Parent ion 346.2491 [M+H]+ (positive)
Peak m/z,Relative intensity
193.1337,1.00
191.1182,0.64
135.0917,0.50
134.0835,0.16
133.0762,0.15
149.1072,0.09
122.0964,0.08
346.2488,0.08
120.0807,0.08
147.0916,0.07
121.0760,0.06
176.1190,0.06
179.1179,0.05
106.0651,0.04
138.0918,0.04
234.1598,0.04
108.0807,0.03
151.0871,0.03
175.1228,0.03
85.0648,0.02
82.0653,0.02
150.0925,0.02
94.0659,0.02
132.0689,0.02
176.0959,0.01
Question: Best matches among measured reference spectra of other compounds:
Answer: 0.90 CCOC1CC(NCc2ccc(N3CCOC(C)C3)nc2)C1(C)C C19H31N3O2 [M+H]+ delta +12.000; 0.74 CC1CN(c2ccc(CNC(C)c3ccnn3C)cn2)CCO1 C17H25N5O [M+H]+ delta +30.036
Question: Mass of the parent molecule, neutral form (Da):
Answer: 345.2416
Question: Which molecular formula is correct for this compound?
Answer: C20H31N3O2
Question: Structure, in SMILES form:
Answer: CCOC1CC(NCc2ccc(N3CCOC(C)C3)nc2)C12CCC2
Question: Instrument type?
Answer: Bruker timsTOF Pro 2
Question: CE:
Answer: 40 eV
Question: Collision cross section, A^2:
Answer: 197.3
